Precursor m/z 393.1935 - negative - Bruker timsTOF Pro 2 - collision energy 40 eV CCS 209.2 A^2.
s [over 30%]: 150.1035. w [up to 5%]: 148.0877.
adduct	[M+HCOO]-
candidate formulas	C21H24N4O (+0.8 ppm), C16H24F4N4 (+4.6 ppm), C21H29FOS (+8.6 ppm); 36 CHNOPSFCl formulas within 10 ppm
formula	C21H24N4O
smiles	C1(c2c[nH]cn2)CCN(C(=O)NC(C)c2cccc3ccccc23)CC1
